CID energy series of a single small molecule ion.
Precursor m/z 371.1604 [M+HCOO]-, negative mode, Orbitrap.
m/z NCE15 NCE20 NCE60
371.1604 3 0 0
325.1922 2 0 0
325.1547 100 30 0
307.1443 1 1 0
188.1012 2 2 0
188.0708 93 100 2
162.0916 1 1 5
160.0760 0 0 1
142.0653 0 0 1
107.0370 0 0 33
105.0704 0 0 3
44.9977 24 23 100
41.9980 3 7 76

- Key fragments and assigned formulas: 325.1547 C19H21N2O3-; 188.0708 C11H10NO2-; 107.0370 C6H5NO-; 41.9980 CNO-
- Which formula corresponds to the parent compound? C19H22N2O3
- Annotated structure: CCOc1ccc(NC(=O)NCC2(O)Cc3ccccc3C2)cc1
